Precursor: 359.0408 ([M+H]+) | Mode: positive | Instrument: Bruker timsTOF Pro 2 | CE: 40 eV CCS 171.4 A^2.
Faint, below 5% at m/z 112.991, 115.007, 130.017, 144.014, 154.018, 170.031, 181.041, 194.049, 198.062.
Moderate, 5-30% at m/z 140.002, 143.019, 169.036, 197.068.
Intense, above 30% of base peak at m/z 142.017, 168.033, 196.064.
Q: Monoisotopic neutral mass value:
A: 358.0325
Q: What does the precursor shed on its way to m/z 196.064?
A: C4H5NO2S2
Q: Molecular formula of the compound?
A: C13H15ClN4O2S2
Q: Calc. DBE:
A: 8
Q: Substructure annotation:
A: aniline nitrogen, sulfonamide, piperidine, thiophene, pyrimidine, aryl chloride
Q: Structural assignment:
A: O=S(=O)(NC1CCN(c2ncc(Cl)cn2)CC1)c1cccs1
